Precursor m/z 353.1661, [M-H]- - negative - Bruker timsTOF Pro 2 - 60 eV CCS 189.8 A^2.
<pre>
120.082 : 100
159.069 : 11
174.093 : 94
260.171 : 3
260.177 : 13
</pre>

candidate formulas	C16H26N4O3S (+2.3 ppm), C11H27ClN8OS (+4.7 ppm), C13H30N4O3S2 (-7.2 ppm), C16H29ClF2N2S (+7.3 ppm); 51 CHNOPSFCl formulas within 10 ppm
formula	C16H26N4O3S
fragments	260.177 C15H22N3O-, 174.093 C11H12NO-, 120.082 C8H10N-
smiles	CCc1ccc(NC(=O)C(C)N2CCN(S(=O)(=O)NC)CC2)cc1
name	N-(4-ethylphenyl)-2-[4-(methylsulfamoyl)piperazin-1-yl]propanamide
